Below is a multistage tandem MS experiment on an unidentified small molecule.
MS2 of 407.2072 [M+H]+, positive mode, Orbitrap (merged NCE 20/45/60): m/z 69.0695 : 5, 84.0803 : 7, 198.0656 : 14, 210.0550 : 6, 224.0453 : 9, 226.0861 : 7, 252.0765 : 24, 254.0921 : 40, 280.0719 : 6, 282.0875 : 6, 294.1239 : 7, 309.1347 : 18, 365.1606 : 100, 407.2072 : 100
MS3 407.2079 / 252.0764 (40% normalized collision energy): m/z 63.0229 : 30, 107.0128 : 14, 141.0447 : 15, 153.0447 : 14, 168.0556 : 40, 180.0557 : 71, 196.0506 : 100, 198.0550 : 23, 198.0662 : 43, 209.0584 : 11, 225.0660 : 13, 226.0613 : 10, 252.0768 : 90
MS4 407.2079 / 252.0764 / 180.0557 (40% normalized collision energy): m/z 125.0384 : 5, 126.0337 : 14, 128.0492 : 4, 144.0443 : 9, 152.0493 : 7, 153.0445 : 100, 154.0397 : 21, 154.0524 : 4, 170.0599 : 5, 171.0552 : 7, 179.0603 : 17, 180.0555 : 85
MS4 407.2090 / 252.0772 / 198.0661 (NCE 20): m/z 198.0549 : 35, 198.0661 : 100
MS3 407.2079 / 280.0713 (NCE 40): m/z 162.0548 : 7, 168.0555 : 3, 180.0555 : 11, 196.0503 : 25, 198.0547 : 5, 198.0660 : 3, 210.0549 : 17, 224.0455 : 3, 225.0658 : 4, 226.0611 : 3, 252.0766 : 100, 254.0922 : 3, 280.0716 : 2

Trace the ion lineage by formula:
C23H27N4O3+, minus C9H17NO gives C14H10N3O2+, minus C3H2O gives C11H8N3O+
C23H27N4O3+, minus C8H17N gives C15H10N3O3+
Q: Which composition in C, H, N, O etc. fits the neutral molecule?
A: C23H26N4O3
Q: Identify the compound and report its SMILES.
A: CC1CCN(C(=O)c2cc(-c3ccc4c(c3)OCCO4)nc3c2cnn3C(C)C)C1
